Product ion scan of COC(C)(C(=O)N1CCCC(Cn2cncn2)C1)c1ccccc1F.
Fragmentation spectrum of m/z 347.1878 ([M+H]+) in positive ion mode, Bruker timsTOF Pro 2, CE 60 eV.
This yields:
121.0456 100
101.0392 50
109.0454 6
75.0233 5
153.0720 5
129.0453 5
103.0549 4
123.0615 3
91.0549 3
218.1360 3
164.0875 2
Ion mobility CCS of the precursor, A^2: 177.1
